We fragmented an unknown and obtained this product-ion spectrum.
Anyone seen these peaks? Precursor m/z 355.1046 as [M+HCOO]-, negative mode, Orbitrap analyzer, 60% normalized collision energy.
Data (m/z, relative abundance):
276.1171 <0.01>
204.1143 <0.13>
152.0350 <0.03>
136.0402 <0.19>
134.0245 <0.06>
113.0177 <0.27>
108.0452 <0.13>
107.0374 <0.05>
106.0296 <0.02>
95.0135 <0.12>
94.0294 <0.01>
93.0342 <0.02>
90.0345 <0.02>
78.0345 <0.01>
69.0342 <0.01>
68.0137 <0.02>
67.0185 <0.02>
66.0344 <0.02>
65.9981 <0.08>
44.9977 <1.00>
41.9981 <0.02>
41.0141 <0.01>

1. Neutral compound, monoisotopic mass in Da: 310.1066
2. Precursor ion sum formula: C17H15N4O5-
3. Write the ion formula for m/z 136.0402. C7H6NO2-
4. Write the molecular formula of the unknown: C16H14N4O3
5. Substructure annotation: urea, benzene ring, pyridine, pyrazole
6. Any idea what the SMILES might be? c12cc(NC(=O)NCc3cnn4ccccc34)ccc1OCO2
